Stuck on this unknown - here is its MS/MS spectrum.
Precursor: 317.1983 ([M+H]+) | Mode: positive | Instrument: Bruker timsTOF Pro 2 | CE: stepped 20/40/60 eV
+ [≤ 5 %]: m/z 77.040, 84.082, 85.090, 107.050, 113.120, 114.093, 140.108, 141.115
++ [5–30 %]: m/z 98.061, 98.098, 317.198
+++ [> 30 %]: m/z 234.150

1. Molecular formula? C17H24N4O2
2. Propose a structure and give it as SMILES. Cn1cnnc1CN1CC(COc2ccccc2)OC(C)(C)C1
